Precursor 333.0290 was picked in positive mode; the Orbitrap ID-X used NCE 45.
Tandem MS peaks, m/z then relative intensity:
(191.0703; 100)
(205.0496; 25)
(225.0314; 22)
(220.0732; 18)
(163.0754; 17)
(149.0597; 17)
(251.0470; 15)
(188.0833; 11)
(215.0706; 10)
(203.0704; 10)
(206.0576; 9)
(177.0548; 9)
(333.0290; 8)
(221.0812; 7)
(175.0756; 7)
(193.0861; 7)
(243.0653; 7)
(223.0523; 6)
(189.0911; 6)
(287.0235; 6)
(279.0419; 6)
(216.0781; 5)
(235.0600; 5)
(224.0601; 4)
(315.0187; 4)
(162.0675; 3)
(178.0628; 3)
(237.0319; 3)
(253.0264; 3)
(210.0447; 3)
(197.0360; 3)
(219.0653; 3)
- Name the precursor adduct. [M+H]+
- State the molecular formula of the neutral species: C14H14Cl2O5
- Propose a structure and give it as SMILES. COc1cc(OC)c2c(=O)oc(CC(O)C(Cl)Cl)cc2c1
- Molecule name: 3-(3,3-dichloro-2-hydroxypropyl)-6,8-dimethoxyisochromen-1-one
- Found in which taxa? Hamigera fusca
